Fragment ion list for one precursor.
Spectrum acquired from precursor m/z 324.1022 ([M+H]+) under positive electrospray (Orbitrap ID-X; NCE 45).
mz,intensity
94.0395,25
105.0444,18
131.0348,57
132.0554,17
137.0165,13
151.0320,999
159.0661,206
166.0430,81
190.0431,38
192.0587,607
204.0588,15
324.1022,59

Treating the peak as [M+H]+ leaves a neutral of 324.1022 - 1.0073 = 323.0949 Da.
Candidates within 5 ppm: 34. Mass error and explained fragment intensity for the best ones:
C14H15ClFN5O 0.0 ppm, 99%
C15H13N7S -1.2 ppm, 100%
C12H14FN7OS -4.7 ppm, 100%
Result: C15H13N7S (-1.2 ppm, RDBE 13). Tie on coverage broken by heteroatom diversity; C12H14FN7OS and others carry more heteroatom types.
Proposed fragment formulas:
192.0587 C9H10N3S+, loss of C6H4N4
190.0431 C9H8N3S+, loss of C6H6N4
166.0430 C7H8N3S+, loss of C8H6N4
159.0661 C8H7N4+, loss of C7H7N3S
131.0348 C6H3N4+, loss of C9H11N3S
Substructures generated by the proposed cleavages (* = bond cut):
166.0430 *N(C)c1ncnc2ccsc12
159.0661 *C1CN(c2nccnc2C#N)C1
Output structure CN(c1ncnc2ccsc12)C1CN(c2nccnc2C#N)C1, formula C15H13N7S.
